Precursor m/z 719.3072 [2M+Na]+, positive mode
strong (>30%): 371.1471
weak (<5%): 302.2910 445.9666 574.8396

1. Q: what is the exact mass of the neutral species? 348.1586
2. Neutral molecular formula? C20H20N4O2
3. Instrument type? Bruker timsTOF Pro 2
4. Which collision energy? 40 eV
5. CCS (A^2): 264.8
